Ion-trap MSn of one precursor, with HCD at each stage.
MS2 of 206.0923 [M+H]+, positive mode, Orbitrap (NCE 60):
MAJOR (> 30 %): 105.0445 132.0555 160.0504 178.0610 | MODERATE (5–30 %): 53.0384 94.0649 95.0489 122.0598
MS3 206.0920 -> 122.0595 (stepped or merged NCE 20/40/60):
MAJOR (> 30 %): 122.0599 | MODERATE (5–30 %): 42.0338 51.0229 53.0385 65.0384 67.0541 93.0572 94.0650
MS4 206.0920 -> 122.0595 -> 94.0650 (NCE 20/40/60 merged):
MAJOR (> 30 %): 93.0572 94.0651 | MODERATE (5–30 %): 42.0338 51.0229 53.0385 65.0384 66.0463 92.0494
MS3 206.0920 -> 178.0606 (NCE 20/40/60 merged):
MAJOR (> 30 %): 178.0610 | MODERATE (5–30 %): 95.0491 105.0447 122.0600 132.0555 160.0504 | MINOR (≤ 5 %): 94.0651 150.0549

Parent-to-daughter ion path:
C10H12N3O2+ -(C2H4)-> C8H8N3O2+
1. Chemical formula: C10H11N3O2
2. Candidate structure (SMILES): CCn1ncc2cc(C(=O)O)c(C)nc21
